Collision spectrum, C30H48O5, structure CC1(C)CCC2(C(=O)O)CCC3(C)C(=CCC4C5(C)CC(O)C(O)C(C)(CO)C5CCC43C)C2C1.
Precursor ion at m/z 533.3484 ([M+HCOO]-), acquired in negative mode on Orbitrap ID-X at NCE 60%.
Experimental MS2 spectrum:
**dominant, > 30 %** 487.3413
**intermediate, 5–30 %** 161.0243,409.3087
